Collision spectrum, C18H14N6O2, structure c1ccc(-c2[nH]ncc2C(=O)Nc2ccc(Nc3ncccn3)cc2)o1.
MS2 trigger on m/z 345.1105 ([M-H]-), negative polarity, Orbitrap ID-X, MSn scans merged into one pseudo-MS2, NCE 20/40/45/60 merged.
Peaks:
{345.1099, 100} [C18H13N6O2-], {133.0405, 93} [C7H5N2O-], {105.0458, 38} [C6H5N2-], {79.0189, 21}, {211.0624, 17} [C11H7N4O-], {51.0239, 10} [C4H3-], {185.0829, 6} [C10H9N4-], {104.0380, 3} [C6H4N2-], {75.0240, 3} [C6H3-], {92.0141, 3}, {49.0082, 2} [C4H-], {65.9983, 2}, {95.0501, 2}
